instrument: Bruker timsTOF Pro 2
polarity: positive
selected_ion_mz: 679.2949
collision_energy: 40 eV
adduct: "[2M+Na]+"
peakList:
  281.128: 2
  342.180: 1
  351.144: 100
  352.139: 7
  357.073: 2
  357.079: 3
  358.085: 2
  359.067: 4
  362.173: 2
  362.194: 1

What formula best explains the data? C17H20N4O3
Compound: N-(2-hydroxyethyl)-6-(2-phenylmorpholin-4-yl)pyridazine-3-carboxamide
Annotation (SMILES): O=C(NCCO)c1ccc(N2CCOC(c3ccccc3)C2)nn1
